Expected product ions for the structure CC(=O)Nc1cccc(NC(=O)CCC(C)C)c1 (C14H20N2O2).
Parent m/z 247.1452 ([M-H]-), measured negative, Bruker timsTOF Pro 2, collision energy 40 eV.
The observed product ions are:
107.0610	100
149.0703	13
205.1327	13
133.0405	11
175.0494	4
189.0677	4
231.1162	4
247.1440	3
